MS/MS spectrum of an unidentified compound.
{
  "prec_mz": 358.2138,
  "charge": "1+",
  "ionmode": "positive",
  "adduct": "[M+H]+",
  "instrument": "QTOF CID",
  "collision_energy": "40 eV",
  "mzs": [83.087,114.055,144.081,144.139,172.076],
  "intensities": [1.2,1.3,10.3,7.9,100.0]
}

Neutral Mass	357.2052
Precursor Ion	C20H28N3O3+
Fragments	172.076 C11H10NO+; 144.139 C8H18NO+; 144.081 C10H10N+
Formula	C20H27N3O3
Rdbe	9
Groups	urea, benzene ring, pyridine, morpholine
Smiles	CC(C)CC1COCCN1C(=O)NCc1cc2ccccc2n(C)c1=O
